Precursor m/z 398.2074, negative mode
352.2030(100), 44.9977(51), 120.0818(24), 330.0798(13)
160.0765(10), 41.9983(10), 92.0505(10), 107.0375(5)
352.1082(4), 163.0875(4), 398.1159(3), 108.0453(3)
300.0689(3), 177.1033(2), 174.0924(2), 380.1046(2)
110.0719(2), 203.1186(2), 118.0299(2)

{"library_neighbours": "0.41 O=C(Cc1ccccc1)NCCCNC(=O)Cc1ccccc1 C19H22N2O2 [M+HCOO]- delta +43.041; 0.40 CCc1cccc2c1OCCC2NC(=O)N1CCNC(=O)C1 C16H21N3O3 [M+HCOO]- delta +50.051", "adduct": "[M+HCOO]-", "candidate_formulas": "C16H28ClN7 (-0.8 ppm), C14H24FN9O (+1.2 ppm), C13H31N5O4S (-1.4 ppm), C21H27N3O2 (-3.2 ppm); 16 CHNOPSFCl formulas within 5 ppm", "formula": "C21H27N3O2", "neutral_losses": "CH2O2 (formic acid from the adduct) to 352.2030", "diagnostic_ions": "41.9983 = cyanate", "rdbe": "10", "groups": "amide; methoxy; aniline nitrogen; benzene ring; pyrrolidine", "smiles": "COc1ccccc1N1CCC(CNC(=O)c2cc3c([nH]2)CCCC3)C1", "instrument": "Orbitrap ID-X, MSn scans merged into one pseudo-MS2", "collision_energy": "NCE 15/20/40/60 merged"}
